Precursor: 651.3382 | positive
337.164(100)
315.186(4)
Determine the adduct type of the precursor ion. [2M+Na]+. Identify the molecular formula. C17H22N4O2. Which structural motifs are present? amide, methoxy, primary amine, benzene ring, pyrrolidine, pyrazole. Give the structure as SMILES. COc1ccc(Cn2cc(C(=O)N3CCC(CN)C3)cn2)cc1. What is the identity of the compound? 1-(1-{1-[(4-methoxyphenyl)methyl]-1H-pyrazole-4-carbonyl}pyrrolidin-3-yl)methanamine. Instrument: Bruker timsTOF Pro 2. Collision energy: stepped 20/40/60 eV. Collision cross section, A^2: 238.6.
